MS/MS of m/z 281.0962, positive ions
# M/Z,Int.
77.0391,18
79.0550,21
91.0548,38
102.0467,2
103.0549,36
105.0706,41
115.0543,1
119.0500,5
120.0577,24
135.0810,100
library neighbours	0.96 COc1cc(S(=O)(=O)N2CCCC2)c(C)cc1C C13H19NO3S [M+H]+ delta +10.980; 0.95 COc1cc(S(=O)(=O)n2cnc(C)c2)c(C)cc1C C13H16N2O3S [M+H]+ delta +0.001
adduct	[M+H]+
candidate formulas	C8H11F3N6O2 (-2.3 ppm), C13H16N2O3S (+2.7 ppm), C12H21ClO3S (-3.8 ppm), C12H18ClFO4 (+4.1 ppm); 34 CHNOPSFCl formulas within 10 ppm
formula	C13H16N2O3S
precursor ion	C13H17N2O3S+
fragments	135.0810 C9H11O+; 105.0706 C8H9+; 91.0548 C7H7+
diagnostic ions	77.0391 = phenyl
groups	methoxy, benzene ring, pyrazole
smiles	Cc1cc(C)c(S(=O)(=O)n2ccc(C)n2)cc1OC
instrument	Bruker timsTOF Pro 2
collision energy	40 eV
ccs	160.3
